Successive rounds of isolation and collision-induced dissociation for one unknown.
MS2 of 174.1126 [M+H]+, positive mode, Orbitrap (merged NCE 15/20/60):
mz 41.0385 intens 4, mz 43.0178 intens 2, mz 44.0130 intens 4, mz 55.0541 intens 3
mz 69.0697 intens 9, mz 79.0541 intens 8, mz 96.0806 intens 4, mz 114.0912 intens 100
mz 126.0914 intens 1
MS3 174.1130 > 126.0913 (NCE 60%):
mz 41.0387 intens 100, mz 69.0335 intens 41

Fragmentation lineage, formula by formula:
C8H16NO3+ -(CH4O2)-> C7H12NO+
FORMULA: C8H15NO3
CLASS: Fatty Acyls / Fatty acids and conjugates
NAME: 6-Acetamidohexanoic acid
SMILES: CC(=O)NCCCCCC(=O)O
